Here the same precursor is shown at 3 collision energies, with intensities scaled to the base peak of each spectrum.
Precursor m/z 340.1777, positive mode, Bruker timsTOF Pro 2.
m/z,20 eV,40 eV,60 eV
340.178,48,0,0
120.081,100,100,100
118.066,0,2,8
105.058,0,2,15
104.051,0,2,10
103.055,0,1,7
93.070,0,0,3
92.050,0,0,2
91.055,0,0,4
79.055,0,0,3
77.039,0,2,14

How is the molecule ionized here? [M+H]+
Which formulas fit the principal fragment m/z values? 120.081 C8H10N+; 105.058 C7H7N+; 104.051 C7H6N+; 77.039 C6H5+
Elemental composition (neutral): C18H21N5O2
Proposed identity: 2-methyl-5-(4-{2-[methyl(phenyl)amino]acetyl}piperazin-1-yl)-1,3-oxazole-4-carbonitrile
Suggested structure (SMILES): c1cccc(N(C)CC(=O)N2CCN(c3oc(C)nc3C#N)CC2)c1
